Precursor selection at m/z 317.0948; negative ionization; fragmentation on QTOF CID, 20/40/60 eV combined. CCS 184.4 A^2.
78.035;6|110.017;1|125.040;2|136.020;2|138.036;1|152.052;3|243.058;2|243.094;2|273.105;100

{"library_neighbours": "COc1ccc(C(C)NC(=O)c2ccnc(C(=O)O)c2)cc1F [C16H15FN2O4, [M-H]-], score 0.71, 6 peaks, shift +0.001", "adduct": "[M-H]-", "candidate_formulas": "C16H15FN2O4 (+1.5 ppm), C14H17F3N2OS (+2.2 ppm), C17H16F2N2S (+5.8 ppm), C13H15N6O2P (+8.4 ppm); 68 CHNOPSFCl formulas within 10 ppm", "formula": "C16H15FN2O4", "precursor_ion": "C16H14FN2O4-", "smiles": "O(C)c1ccc(C(C)NC(=O)c2cccc(C(=O)O)n2)cc1F", "name": "6-{[1-(3-fluoro-4-methoxyphenyl)ethyl]carbamoyl}pyridine-2-carboxylic acid"}
